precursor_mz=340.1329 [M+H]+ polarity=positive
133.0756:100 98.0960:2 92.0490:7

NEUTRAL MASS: 339.1253
FORMULA: C15H21N3O4S
FRAGMENTS: 133.0756 C8H9N2+; 92.0490 C6H6N+
RDBE: 7
SMILES: CC1CN(C(=O)CN2c3ccccc3N(C)S2(=O)=O)CC(C)O1
INSTRUMENT: Orbitrap ID-X
COLLISION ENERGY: NCE 60%
